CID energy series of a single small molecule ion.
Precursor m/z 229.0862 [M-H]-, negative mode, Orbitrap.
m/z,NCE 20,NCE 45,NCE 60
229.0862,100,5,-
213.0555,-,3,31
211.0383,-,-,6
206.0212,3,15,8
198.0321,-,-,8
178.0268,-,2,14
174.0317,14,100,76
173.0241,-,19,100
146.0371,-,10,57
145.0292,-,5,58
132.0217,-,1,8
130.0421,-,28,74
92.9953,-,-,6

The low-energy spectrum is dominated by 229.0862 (C14H13O3-), the high-energy spectrum by 173.0241 (C10H5O3-).
- Elemental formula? C14H14O3
- Compound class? Hydroxycoumarins
- What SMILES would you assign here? CC(C)=CCc1cc2ccc(=O)oc2cc1O
- What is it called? Demethylsuberosin
- What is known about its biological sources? Angelica gigas, Brosimum rubescens, Citrus sulcata and 6 more
